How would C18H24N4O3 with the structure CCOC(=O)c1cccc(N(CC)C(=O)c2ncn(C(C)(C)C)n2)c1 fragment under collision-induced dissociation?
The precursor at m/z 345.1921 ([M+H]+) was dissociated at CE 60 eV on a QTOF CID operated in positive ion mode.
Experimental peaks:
92.0502 24
96.0201 100 C3H2N3O+
117.0454 37
120.0450 47
121.0291 37 C7H5O2+
132.0562 34 C7H6N3+
159.0672 24 C8H7N4+
187.0620 51
